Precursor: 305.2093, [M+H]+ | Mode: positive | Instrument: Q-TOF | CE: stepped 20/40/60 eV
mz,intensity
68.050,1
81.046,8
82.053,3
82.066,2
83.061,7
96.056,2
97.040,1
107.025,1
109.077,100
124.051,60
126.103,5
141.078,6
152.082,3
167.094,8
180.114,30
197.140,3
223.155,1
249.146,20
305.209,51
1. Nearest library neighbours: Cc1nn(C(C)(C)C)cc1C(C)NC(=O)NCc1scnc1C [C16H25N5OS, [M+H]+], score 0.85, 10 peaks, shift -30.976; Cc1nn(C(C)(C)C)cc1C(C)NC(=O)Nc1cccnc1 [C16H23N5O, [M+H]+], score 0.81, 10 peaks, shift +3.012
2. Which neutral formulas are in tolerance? C15H24N6O (+2.8 ppm), C20H26F2 (+5.8 ppm), C19H28O3 (-6.0 ppm), C12H28N6OS (-8.2 ppm), C16H29FO4 (-9.7 ppm); 14 CHNOPSFCl formulas within 10 ppm
3. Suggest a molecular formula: C15H24N6O
4. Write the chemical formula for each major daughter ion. 249.146 C11H17N6O+; 180.114 C9H14N3O+; 124.051 C5H6N3O+; 109.077 C6H9N2+; 81.046 C4H5N2+
5. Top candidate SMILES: CCC(C)n1ncc(NC(=O)NC(C)c2cnn(C)c2)c1C
